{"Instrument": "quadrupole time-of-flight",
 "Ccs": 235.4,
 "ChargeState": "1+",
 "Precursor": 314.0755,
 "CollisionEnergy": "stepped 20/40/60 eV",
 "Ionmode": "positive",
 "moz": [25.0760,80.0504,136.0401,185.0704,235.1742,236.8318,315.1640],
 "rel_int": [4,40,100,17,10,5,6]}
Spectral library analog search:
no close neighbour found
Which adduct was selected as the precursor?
[M+H]+
From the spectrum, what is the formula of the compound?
C13H10F3N3O3
Write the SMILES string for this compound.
O=C(Cn1ccccc1=O)Nc1cc(C(F)(F)F)c[nH]c1=O
Exam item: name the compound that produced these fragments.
2-(2-oxo-1,2-dihydropyridin-1-yl)-N-[2-oxo-5-(trifluoromethyl)-1,2-dihydropyridin-3-yl]acetamide
